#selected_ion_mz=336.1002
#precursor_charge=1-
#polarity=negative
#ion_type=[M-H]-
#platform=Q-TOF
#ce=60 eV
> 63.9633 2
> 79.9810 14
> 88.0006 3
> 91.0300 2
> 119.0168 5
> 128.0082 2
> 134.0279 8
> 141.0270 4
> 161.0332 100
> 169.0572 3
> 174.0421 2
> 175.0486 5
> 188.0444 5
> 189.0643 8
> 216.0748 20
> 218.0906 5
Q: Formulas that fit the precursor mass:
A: C13H18F3N3O2S (+0.9 ppm), C12H17F2N3O6 (-3.2 ppm), C13H21F2N3OS2 (-5.7 ppm); 68 CHNOPSFCl formulas within 10 ppm
Q: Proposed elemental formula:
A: C13H18F3N3O2S
Q: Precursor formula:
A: C13H17F3N3O2S-
Q: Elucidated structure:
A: CC1(S(=O)(=O)N2CCC(c3ncc(C(F)(F)F)[nH]3)CC2)CC1
Q: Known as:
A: 1-[(1-methylcyclopropyl)sulfonyl]-4-[5-(trifluoromethyl)-1H-imidazol-2-yl]piperidine
